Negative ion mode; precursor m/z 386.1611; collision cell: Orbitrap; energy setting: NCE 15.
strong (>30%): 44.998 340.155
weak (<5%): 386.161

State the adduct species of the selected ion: [M+HCOO]-. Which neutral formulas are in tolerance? C12H25ClFN5O3 (-0.3 ppm), C20H23NO4 (+0.6 ppm), C18H25F2NOS (+1.2 ppm), C14H29Cl2N3O2 (-2.3 ppm); 20 CHNOPSFCl formulas within 5 ppm. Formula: C20H23NO4. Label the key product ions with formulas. 340.155 C20H22NO4-, 44.998 CHO2-. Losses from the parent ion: CH2O2 (formic acid from the adduct) to 340.155. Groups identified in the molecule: amide; alcohol; benzene ring. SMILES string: CCC(C(=O)NCCC(O)c1ccc2c(c1)OCO2)c1ccccc1.
